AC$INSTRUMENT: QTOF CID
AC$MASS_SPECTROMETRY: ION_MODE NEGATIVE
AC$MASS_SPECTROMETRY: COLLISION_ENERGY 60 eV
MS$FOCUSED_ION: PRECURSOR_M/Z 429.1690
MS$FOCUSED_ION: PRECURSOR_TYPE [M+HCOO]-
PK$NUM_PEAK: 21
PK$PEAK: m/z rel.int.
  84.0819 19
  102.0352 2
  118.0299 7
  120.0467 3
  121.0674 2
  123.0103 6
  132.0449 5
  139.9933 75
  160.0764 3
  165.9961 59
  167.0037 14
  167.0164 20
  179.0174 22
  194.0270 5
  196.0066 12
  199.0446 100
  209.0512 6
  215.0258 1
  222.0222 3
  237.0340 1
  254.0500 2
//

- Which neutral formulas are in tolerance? C22H20N6O (+2.4 ppm), C18H28N2O5S (-2.9 ppm), C15H25N6O4P (+8.6 ppm), C16H31ClFN2O3P (-9.6 ppm); 90 CHNOPSFCl formulas within 10 ppm
- MolecularFormula: C18H28N2O5S
- Which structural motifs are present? sulfone; methoxy; urea; benzene ring
- What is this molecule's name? rac-(2R,7S)-N-{[4-(2-methoxyethanesulfonyl)phenyl]methyl}-2,7-dimethyl-1,4-oxazepane-4-carboxamide
- Putative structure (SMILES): COCCS(=O)(=O)c1ccc(CNC(=O)N2CCC(C)OC(C)C2)cc1
